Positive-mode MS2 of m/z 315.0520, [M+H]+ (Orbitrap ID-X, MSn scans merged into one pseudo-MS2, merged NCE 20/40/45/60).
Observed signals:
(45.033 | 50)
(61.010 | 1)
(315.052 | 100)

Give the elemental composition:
C12H9F3N4OS
Ion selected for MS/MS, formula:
C12H10F3N4OS+
Fragment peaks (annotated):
45.033 C2H5O+
Determine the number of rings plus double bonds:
9
Output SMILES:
COCc1nn2c(-c3ccc(C(F)(F)F)cc3)nnc2s1
